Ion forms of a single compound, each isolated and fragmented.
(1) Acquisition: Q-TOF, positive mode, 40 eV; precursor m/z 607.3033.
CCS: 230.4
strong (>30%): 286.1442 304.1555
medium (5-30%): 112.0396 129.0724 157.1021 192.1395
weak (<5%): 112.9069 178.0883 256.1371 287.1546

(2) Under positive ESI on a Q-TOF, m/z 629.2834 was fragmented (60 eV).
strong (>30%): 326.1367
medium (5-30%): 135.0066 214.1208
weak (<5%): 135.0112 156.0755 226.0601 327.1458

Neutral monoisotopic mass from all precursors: 303.1480 from 607.3033 as [2M+H]+; 303.1471 from 629.2834 as [2M+Na]+.
Which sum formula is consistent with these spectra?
C17H21NO4
Main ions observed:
from the [2M+H]+ precursor, 304.1555 C17H22NO4+; 286.1442 C17H20NO3+; 157.1021 C12H13+; 129.0724 C10H9+; 112.0396 C5H6NO2+
SMILES:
O=C(O)C1CC1C(=O)NCC1(c2ccccc2)CCOCC1
Name:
2-{[(4-phenyloxan-4-yl)methyl]carbamoyl}cyclopropane-1-carboxylic acid
